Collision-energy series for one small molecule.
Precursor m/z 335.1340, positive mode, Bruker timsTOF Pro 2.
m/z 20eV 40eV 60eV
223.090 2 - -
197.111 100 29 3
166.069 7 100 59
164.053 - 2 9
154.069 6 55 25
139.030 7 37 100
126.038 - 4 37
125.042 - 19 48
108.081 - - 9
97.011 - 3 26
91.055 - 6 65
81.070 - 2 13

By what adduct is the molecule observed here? [M+H]+. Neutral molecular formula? C16H19FN4OS. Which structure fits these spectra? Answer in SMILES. Cc1nc2c(s1)CCCC2CN(C)C(=O)Nc1ccncc1F.
